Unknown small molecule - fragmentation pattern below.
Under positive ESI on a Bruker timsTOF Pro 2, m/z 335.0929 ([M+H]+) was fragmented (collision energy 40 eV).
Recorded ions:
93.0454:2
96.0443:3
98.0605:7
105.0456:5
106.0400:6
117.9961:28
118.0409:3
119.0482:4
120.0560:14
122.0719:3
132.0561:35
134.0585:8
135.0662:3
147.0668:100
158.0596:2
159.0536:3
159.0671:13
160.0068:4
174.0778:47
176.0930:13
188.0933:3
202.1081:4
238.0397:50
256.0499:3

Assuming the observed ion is [M+H]+, M is 335.0929 - 1.0073 = 334.0856 Da.
Formula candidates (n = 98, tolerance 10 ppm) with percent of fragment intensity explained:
C10H15FN6O4S -1.0 ppm, 100%
C13H14N6O3S +2.4 ppm, 100%
C11H19N4O4PS -2.5 ppm, 100%
Although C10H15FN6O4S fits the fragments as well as C13H14N6O3S does, the formula is C13H14N6O3S (+2.4 ppm, RDBE 10).
Fragment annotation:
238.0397 C8H8N5O2S+, loss of C5H7NO
176.0930 C8H10N5+, loss of C5H5NO3S
174.0778 C8H8N5+, loss of C5H7NO3S
159.0671 C8H7N4+, loss of C5H8N2O3S
147.0668 C7H7N4+, loss of C6H8N2O3S
117.9961 C3H4NO2S+, loss of C10H11N5O
98.0605 C5H8NO+, loss of C8H7N5O2S
Candidate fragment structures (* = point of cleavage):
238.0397 *S(=O)(=O)Nc1nccc(-c2cnn(C)c2)n1
176.0930 *Nc1nccc(-c2cnn(C)c2)n1
174.0778 *Nc1nccc(-c2cnn(C)c2)n1
159.0671 *c1nccc(-c2cnn(C)c2)n1
Solution: 3,5-dimethyl-N-[4-(1-methyl-1H-pyrazol-4-yl)pyrimidin-2-yl]-1,2-oxazole-4-sulfonamide (C13H14N6O3S), SMILES O=S(=O)(Nc1nccc(-c2cnn(C)c2)n1)c1c(C)noc1C.
